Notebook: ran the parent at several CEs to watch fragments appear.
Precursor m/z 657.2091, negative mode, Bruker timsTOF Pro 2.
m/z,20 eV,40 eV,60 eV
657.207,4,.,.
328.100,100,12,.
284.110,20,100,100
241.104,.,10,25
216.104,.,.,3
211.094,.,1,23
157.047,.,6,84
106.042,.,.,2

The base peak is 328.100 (C15H16F2NO5-) when the collision energy is low and 284.110 (C14H16F2NO3-) when it is high.
ADDUCT	[2M-H]-
FRAGMENTS	328.100 C15H16F2NO5-, 284.110 C14H16F2NO3-, 211.094 C12H13F2O-, 157.047 C8H7F2O-
FORMULA	C15H17F2NO5
SMILES	O=C(O)CC(=O)NC1(c2ccc(OC(F)F)cc2)CCOCC1
